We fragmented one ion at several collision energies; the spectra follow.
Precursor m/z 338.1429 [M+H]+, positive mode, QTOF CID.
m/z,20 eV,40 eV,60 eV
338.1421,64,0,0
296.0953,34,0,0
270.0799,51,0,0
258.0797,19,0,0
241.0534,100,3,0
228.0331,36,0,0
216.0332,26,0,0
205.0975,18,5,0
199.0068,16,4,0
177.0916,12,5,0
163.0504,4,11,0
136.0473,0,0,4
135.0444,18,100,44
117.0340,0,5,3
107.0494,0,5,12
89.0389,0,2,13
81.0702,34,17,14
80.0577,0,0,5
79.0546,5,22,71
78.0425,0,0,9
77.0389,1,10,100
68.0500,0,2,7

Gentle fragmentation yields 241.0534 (C11H13O4S+) as the main ion, while stronger fragmentation makes 77.0389 (C6H5+) the main ion.
1. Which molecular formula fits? C17H23NO4S
2. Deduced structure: Cc1ccc(S(=O)(=O)NCC2CC=CC2)cc1C(=O)OC(C)C
3. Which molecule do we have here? propan-2-yl 5-{[(cyclopent-3-en-1-yl)methyl]sulfamoyl}-2-methylbenzoate
